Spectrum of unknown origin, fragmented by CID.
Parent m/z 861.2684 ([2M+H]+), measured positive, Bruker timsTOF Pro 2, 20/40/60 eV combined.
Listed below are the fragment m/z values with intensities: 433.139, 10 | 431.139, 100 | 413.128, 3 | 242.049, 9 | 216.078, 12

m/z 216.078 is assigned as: C11H10N3O2+
Molecular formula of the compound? C20H22N4O5S
Functional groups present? amide, sulfonamide, benzene ring, pyrrolidine, furan, pyrimidine
What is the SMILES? o1c(C(=O)N(C)Cc2nc3ccccc3c(=O)[nH]2)cc(S(=O)(=O)N2CCCC2)c1C
